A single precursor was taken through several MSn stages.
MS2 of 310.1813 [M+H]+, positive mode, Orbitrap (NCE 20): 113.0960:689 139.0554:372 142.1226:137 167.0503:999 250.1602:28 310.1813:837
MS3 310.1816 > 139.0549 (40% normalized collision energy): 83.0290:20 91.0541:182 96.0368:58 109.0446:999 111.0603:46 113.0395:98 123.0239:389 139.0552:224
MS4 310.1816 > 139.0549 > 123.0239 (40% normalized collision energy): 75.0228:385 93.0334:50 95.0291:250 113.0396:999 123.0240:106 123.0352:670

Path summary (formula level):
C17H25FNO3+ -(C9H17NO2)-> C8H8FO+ -(CH4)-> C7H4FO+
Which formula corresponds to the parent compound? C17H24FNO3
Top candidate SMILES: C(CN(C)C(C(=O)OC)c1ccc(F)cc1)C1CCOCC1
